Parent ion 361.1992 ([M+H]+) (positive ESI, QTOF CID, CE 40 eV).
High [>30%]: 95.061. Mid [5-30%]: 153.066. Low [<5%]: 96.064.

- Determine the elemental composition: C17H24N6O3
- Assigned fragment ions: 153.066 C7H9N2O2+, 95.061 C5H7N2+
- Proposed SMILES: Cn1ccnc1COCC(=O)N1CCC(C2CC2)C1c1n[nH]c(=O)n1C
